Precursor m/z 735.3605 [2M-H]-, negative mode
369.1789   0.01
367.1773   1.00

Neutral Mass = 368.1848
Formula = C20H24N4O3
Instrument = Bruker timsTOF Pro 2
Collision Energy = 20 eV
Ccs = 271.4
